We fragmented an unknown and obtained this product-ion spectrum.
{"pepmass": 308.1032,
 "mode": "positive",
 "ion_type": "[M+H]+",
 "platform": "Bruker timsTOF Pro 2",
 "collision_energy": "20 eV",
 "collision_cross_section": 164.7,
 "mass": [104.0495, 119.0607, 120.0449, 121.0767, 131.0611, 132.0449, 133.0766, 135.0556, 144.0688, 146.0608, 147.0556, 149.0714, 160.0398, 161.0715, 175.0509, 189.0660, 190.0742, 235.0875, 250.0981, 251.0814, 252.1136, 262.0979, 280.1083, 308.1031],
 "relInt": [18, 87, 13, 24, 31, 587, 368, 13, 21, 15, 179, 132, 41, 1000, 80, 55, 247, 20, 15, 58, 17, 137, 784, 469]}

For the [M+H]+ case the neutral comes to 308.1032 - 1.0073 = 307.0959 Da.
Of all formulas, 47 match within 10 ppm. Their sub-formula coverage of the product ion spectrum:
C17H13N3O3 +0.8 ppm, 100%
C11H14N7O2P +4.1 ppm, 100%
C10H10FN9O2 +5.8 ppm, 100%
Candidate C17H13N3O3 preferred (+0.8 ppm, RDBE 13); candidates such as C11H14N7O2P achieve the same coverage only with more heteroatom kinds.
MS2 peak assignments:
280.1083 C16H14N3O2+, loss of carbon monoxide (CO)
262.0979 C16H12N3O+, loss of CH2O2
190.0742 C10H10N2O2+, loss of C7H4NO
161.0715 C9H9N2O+, loss of C8H5NO2
149.0714 C8H9N2O+, loss of C9H5NO2
147.0556 C8H7N2O+, loss of C9H7NO2
133.0766 C8H9N2+, loss of C9H5NO3
132.0449 C8H6NO+, loss of C9H8N2O2
119.0607 C7H7N2+, loss of C10H7NO3
Cleaved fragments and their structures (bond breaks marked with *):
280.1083 *CN(C(=O)COc1ccccc1C#N)c1ccccc1N*
190.0742 *CC(=O)N1CC(=O)Nc2ccccc21
149.0714 *N1CC(=O)Nc2ccccc21
147.0556 *N1CC(=O)Nc2ccccc21
Our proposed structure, N#Cc1ccccc1OCC(=O)N1CC(=O)Nc2ccccc21, matches the formula C17H13N3O3.
